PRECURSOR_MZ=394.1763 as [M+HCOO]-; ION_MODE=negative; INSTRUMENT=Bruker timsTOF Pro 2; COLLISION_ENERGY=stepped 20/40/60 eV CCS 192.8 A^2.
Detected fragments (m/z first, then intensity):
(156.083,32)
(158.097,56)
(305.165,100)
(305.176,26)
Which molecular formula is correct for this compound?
C21H23N3O2
Resolved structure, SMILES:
Cn1cc(CCC(=O)NC(C)(C(N)=O)c2ccccc2)c2ccccc21
